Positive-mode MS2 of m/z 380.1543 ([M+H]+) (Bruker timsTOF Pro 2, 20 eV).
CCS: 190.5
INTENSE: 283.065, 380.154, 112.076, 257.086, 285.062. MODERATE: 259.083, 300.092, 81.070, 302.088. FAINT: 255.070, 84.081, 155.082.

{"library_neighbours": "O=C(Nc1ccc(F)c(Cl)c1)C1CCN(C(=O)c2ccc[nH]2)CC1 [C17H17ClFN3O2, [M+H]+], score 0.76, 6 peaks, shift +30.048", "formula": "C19H23ClFN3O2", "precursor_ion": "C19H24ClFN3O2+", "smiles": "C12CC(NC(=O)N3CCC(C(=O)Nc4ccc(F)c(Cl)c4)CC3)CC1C2"}
